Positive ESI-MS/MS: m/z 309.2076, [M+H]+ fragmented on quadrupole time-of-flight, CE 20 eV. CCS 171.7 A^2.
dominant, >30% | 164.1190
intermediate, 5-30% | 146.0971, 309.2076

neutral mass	308.2001
candidate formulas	C19H24N4 (+0.7 ppm), C9H22F2N10 (+2.0 ppm), C16H25FN4O (-3.0 ppm), C14H30FN2O2P (-8.3 ppm); 16 CHNOPSFCl formulas within 10 ppm
formula	C19H24N4
fragments	164.1190 C9H14N3+; 146.0971 C10H12N+
groups	secondary amine; benzene ring; pyrrolidine; pyrimidine
name	5-methyl-N-{[2-(pyrrolidin-1-yl)pyrimidin-5-yl]methyl}-2,3-dihydro-1H-inden-1-amine
smiles	Cc1ccc2c(c1)CCC2NCc1cnc(N2CCCC2)nc1
